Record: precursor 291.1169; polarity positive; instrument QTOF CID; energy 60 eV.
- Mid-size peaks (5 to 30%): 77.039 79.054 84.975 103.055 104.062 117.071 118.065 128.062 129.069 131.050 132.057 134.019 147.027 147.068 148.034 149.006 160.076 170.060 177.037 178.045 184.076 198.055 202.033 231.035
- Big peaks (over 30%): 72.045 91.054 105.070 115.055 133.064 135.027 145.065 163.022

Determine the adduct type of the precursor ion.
[M+H]+
Elemental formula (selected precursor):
C15H19N2O2S+
The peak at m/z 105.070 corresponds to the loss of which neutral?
C7H10N2O2S
Which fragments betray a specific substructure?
77.039 = phenyl
Assigned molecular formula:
C15H18N2O2S
Which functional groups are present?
amide; methoxy; benzene ring; thiazole
What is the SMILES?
COc1ccc(C)cc1-c1csc(CC(=O)N(C)C)n1
